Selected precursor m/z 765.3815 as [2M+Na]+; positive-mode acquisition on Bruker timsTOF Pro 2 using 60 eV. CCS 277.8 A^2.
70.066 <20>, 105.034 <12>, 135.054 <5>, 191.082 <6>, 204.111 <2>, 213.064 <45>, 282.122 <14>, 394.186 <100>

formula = C19H25N5O3
precursor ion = C38H50N10NaO6+
fragments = 394.186 C19H25N5NaO3+, 282.122 C14H17N3NaO2+, 213.064 C10H10N2NaO2+, 135.054 C5H8N2NaO+, 105.034 C7H5O+, 70.066 C4H8N+
groups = amide, urea, benzene ring, pyrrolidine
smiles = CC(C)c1nc(C2CCCN2C(=O)NCCNC(=O)c2ccccc2)no1
